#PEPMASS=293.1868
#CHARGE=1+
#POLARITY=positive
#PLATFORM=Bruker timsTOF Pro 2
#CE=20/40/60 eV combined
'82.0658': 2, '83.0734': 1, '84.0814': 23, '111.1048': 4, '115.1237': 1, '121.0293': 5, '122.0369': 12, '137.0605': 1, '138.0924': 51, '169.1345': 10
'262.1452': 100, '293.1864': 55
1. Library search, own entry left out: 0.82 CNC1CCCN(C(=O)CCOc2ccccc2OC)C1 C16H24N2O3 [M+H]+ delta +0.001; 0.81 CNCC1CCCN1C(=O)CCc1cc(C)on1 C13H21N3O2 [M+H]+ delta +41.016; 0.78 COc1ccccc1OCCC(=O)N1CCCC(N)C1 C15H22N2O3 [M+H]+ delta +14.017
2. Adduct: [M+H]+
3. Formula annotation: C16H24N2O3
4. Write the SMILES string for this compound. CNCC1CCCN1C(=O)CCOc1ccccc1OC
